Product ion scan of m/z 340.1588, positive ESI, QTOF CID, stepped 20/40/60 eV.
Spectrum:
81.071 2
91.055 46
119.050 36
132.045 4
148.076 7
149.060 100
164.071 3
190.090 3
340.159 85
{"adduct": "[M+H]+", "formula": "C17H25NO4S", "smiles": "c1cccc(C(=O)OC)c1CN(C)C1CCCCC1S(C)(=O)=O"}
